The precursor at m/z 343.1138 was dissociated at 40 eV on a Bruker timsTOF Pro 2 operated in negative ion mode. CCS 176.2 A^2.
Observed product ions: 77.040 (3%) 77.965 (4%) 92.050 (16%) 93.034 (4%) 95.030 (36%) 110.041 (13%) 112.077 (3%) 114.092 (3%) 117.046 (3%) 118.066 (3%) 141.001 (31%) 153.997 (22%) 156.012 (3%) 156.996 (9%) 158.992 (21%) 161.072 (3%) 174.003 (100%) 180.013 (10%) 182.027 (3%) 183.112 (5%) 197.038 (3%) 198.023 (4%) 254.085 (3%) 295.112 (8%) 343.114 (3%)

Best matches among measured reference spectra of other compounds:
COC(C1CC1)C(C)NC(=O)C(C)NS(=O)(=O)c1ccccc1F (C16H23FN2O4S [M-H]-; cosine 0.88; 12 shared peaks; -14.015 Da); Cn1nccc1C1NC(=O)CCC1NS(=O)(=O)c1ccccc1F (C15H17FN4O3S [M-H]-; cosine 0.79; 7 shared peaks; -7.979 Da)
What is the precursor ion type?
[M-H]-
Elemental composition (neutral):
C15H21FN2O4S
For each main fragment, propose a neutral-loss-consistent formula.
174.003 C6H5FNO2S-, 141.001 C6H5O2S-, 95.030 C6H4F-
Proposed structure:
CC(NS(=O)(=O)c1ccccc1F)C(=O)NCCC1(CO)CC1
